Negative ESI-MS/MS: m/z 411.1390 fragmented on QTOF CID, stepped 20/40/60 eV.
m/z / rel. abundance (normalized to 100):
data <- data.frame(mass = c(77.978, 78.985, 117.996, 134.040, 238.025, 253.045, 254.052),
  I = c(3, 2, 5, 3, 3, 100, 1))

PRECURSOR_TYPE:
[M+HCOO]-
For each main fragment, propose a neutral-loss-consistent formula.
253.045 C11H10FN2O2S-; 77.978 CH2O2S-
Which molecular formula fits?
C18H23FN2O3S
Equivalents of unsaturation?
8
Structure, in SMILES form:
c1cc(-n2ccc(CS(=O)(=O)CC(O)C3CCCCC3)n2)ccc1F
